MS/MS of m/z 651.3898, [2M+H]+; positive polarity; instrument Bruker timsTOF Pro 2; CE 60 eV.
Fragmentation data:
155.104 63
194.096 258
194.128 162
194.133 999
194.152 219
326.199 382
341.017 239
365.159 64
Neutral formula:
C18H23N5O
What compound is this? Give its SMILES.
Cn1c(CC2CCCCC2NCc2ccc(C#N)cc2)n[nH]c1=O
Which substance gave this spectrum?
4-({[(1R,2R)-2-[(4-methyl-5-oxo-4,5-dihydro-1H-1,2,4-triazol-3-yl)methyl]cyclohexyl]amino}methyl)benzonitrile
